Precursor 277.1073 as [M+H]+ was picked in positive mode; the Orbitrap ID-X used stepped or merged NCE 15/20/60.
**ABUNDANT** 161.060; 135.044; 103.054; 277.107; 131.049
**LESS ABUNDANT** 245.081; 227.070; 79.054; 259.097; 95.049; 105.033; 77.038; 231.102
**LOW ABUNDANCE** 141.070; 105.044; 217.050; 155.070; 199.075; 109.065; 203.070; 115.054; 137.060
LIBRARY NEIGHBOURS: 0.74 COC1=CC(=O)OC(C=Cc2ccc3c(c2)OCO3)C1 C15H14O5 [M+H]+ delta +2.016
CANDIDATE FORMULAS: C15H16O5 (+0.9 ppm), C10H19F3O3S (-2.5 ppm), C8H13F5N4O (-3.4 ppm), C9H17N4O4P (+4.6 ppm), C8H14ClFN8 (-5.0 ppm); 16 CHNOPSFCl formulas within 5 ppm
FORMULA: C15H16O5
DIAGNOSTIC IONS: 135.044 = methylenedioxybenzyl or methoxybenzoyl; 77.038 = phenyl
NP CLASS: Shikimates and Phenylpropanoids > Styrylpyrones
SMILES: COC1=CC(=O)OC(CCc2ccc3c(c2)OCO3)C1
NAME: Dihydromethysticin
MAIN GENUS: Piper
